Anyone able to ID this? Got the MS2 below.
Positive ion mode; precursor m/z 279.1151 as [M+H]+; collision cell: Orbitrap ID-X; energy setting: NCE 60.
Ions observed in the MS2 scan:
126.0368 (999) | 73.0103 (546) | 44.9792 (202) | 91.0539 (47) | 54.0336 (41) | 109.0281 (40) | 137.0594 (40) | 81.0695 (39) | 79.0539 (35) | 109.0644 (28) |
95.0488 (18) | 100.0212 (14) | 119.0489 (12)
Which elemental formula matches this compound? C14H18N2O2S. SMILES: c1(C(C)NC(=O)c2occc2C(C)C)nc(C)cs1. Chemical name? N-[1-(4-methyl-1,3-thiazol-2-yl)ethyl]-3-(propan-2-yl)furan-2-carboxamide.
